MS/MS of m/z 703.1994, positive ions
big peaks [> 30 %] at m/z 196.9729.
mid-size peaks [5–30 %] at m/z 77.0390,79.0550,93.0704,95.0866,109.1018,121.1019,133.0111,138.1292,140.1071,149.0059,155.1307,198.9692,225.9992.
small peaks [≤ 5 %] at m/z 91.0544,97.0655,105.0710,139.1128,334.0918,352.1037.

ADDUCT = [2M+H]+
FORMULA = C17H21NO3S2
FRAGMENTS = 196.9729 C8H5O2S2+; 155.1307 C9H17NO+; 140.1071 C8H14NO+; 133.0111 C8H5S+; 121.1019 C9H13+; 95.0866 C7H11+; 93.0704 C7H9+; 79.0550 C6H7+
DIAGNOSTIC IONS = 77.0390 = phenyl
SMILES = O=S(=O)(NCC1CCOC2(CCC2)C1)c1csc2ccccc12
NAME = N-({5-oxaspiro[3.5]nonan-8-yl}methyl)-1-benzothiophene-3-sulfonamide
INSTRUMENT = Bruker timsTOF Pro 2
COLLISION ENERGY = 60 eV
CCS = 253.1
